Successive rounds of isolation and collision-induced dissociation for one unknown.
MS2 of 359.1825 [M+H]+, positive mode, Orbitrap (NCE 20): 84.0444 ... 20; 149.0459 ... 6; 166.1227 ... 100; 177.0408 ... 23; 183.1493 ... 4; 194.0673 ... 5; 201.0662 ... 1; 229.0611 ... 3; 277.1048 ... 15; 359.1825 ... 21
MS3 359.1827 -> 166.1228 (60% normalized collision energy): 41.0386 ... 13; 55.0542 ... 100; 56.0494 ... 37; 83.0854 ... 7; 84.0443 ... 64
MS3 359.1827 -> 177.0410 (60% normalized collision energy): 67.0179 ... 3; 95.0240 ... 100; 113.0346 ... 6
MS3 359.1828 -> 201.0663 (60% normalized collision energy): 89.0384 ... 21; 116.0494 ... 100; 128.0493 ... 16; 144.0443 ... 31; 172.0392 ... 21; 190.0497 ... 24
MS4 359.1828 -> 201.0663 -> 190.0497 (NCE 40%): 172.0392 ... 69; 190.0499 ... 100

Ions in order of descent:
C17H23N6O3+ -(C7H7N5O2)-> C10H16NO+
C17H23N6O3+ -(C10H18N2O)-> C7H5N4O2+
Formula	C17H22N6O3
Smiles	O=C(Cn1ncn2nccc2c1=O)NC1CC(=O)N(C2CCCCC2)C1
